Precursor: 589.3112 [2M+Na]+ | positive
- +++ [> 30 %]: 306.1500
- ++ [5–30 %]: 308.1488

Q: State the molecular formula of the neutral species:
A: C15H25NO2S
Q: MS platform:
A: Bruker timsTOF Pro 2
Q: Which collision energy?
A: stepped 20/40/60 eV
Q: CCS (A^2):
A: 243.0
